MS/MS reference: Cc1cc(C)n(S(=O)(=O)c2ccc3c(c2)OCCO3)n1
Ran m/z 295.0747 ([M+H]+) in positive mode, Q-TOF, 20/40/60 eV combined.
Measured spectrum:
MZ|height %
77.0387|9
79.0182|9
79.0543|2
107.0132|100
135.0447|99
151.0397|17
163.0509|6
199.0068|94
201.0038|5
295.0750|10
Ion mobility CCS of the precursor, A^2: 160.8
